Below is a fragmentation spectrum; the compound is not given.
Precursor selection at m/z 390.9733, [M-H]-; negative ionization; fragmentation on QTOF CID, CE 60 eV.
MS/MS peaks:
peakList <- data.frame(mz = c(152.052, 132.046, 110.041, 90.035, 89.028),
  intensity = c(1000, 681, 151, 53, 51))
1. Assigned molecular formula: C14H11Cl2FN2O4S
2. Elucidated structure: CC(=O)Nc1cc(S(=O)(=O)Nc2cc(Cl)c(Cl)cc2O)ccc1F
